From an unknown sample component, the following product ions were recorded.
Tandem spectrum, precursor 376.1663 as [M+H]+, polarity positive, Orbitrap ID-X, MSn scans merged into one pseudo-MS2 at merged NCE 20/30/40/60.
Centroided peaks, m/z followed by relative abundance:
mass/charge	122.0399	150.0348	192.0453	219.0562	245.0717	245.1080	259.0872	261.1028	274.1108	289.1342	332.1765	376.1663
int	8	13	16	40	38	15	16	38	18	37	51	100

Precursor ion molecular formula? C19H23FN3O4+. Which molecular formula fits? C19H22FN3O4. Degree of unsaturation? 10. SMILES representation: COc1c(N2CCNC(C)C2)c(F)cc2c(=O)c(C(=O)O)cn(C3CC3)c12. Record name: Gatifloxacin.
